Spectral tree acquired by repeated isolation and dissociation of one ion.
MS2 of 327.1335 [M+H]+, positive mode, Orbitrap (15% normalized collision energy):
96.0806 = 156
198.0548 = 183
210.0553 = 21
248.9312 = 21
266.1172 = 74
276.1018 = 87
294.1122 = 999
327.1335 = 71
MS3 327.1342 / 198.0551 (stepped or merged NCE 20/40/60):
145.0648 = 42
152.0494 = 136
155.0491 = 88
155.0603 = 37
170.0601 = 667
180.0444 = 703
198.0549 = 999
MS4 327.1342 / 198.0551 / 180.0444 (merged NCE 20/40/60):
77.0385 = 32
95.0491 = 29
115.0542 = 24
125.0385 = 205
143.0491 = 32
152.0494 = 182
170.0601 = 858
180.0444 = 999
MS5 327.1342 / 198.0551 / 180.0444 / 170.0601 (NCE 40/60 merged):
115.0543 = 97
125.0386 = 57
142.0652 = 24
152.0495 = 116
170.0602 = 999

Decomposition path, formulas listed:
C18H19N2O4+, minus C6H11NO2 gives C12H8NO2+, minus H2O gives C12H6NO+
{"formula": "C18H18N2O4", "smiles": "O=C(CCCCCN1C(=O)c2cccc3cccc(c23)C1=O)NO", "name": "scriptaid"}
